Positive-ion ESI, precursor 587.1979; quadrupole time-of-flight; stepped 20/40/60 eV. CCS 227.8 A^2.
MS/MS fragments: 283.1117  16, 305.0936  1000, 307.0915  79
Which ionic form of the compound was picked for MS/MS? [2M+Na]+. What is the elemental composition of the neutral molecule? C13H18N2O3S.
